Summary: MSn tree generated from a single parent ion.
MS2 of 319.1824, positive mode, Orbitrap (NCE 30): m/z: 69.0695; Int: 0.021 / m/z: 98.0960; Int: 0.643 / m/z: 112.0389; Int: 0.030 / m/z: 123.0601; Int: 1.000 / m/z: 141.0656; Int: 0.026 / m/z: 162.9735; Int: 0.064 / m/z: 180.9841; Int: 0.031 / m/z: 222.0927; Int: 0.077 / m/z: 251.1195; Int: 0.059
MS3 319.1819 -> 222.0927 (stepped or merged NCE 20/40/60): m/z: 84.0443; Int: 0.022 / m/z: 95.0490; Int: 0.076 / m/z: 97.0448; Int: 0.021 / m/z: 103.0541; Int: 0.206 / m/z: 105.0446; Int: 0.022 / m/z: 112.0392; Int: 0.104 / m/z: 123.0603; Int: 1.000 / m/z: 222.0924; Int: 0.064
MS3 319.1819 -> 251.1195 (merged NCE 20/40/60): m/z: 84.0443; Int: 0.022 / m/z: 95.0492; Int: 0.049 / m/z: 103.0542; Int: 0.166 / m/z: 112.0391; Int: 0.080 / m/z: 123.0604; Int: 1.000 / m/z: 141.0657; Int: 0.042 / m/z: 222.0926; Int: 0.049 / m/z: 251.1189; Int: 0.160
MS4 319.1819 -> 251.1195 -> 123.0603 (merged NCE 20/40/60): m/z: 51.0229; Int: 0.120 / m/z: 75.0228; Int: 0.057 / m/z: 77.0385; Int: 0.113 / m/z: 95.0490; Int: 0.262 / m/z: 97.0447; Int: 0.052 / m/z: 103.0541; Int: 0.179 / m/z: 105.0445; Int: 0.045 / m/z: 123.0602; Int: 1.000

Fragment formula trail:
C18H24FN2O2+ -(C6H11N)-> C12H13FNO2+
C18H24FN2O2+ -(C5H8)-> C13H16FN2O2+ -(C5H8N2O2)-> C8H8F+
1. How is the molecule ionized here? [M+H]+
2. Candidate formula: C18H23FN2O2
3. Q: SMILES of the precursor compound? Cc1cccc(F)c1CNC(=O)C1CC(=O)N(C2CCCC2)C1
